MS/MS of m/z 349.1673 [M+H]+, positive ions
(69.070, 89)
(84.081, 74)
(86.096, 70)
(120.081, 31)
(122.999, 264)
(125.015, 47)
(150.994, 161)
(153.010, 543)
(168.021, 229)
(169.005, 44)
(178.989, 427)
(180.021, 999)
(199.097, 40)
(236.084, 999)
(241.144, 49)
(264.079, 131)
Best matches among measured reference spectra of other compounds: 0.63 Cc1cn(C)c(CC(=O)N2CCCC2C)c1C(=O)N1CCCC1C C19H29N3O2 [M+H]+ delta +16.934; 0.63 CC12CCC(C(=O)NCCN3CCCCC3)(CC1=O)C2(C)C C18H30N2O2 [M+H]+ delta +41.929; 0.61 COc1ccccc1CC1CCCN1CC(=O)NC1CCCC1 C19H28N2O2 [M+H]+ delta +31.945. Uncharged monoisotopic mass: 348.1605. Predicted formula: C19H25ClN2O2. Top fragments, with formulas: 264.079 C14H15ClNO2+; 236.084 C13H15ClNO+; 180.021 C9H7ClNO+; 178.989 C9H4ClO2+; 168.021 C8H7ClNO+; 153.010 C8H6ClO+; 150.994 C8H4ClO+; 122.999 C7H4Cl+. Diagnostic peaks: 125.015 = chlorobenzyl; 84.081 = tetrahydropyridinium (piperidine type). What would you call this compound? 2-[2-chloro-6-(piperidine-1-carbonyl)phenyl]-1-(piperidin-1-yl)ethan-1-one. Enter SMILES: O=C(Cc1c(Cl)cccc1C(=O)N1CCCCC1)N1CCCCC1. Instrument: Orbitrap ID-X. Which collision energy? NCE 60.
